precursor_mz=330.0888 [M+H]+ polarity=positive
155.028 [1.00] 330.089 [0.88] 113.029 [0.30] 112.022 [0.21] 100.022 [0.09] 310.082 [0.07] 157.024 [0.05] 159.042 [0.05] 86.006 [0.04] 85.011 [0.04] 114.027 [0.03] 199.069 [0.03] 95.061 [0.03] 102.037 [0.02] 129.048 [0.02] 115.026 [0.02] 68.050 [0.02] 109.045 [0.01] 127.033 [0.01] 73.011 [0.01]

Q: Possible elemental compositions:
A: C14H14F3N3OS (+1.7 ppm), C12H16F4NO3P (+3.4 ppm), C19H11F4N (-3.8 ppm), C9H17FN3O7P (+8.2 ppm); 73 CHNOPSFCl formulas within 10 ppm
Q: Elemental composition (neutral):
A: C14H14F3N3OS
Q: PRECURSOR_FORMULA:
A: C14H15F3N3OS+
Q: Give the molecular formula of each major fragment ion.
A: 155.028 C6H7N2OS+, 113.029 C5H7NS+, 112.022 C5H6NS+
Q: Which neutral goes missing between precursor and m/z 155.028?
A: C8H8F3N
Q: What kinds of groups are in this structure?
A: urea, benzene ring, thiazole, trifluoromethyl
Q: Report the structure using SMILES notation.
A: Cc1ncsc1CNC(=O)NCc1cccc(C(F)(F)F)c1
Q: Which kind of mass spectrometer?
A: Bruker timsTOF Pro 2
Q: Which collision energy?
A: 20/40/60 eV combined
Q: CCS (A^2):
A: 166.5
